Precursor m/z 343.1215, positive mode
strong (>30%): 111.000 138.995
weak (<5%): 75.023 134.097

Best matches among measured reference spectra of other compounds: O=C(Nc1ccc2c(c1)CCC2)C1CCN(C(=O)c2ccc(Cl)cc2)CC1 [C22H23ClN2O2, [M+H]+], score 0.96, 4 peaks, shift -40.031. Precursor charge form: [M+H]+. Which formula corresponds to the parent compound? C19H19ClN2O2. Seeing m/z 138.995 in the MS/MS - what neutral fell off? C12H16N2O. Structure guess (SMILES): O=C(CCNC(=O)c1ccccc1Cl)Nc1ccc2c(c1)CCC2. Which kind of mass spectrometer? Bruker timsTOF Pro 2. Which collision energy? 60 eV. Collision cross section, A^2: 187.4.
